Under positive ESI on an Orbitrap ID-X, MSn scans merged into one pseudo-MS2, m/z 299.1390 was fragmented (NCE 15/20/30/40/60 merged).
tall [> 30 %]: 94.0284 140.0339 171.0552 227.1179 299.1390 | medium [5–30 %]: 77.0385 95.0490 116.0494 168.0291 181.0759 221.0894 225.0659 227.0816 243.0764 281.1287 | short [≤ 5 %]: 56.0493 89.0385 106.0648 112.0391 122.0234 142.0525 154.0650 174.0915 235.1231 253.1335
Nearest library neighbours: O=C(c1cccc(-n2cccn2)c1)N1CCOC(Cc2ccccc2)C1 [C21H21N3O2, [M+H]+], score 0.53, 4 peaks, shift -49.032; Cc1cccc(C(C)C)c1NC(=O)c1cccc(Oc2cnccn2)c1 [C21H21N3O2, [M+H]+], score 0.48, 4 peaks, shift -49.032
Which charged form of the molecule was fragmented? [M+H]+
Give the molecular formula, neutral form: C17H18N2O3
In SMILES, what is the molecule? N(CCCC)(C(=O)c1cccc(C(=O)O)n1)c1ccccc1
Which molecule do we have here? 6-[butyl(phenyl)carbamoyl]pyridine-2-carboxylic acid
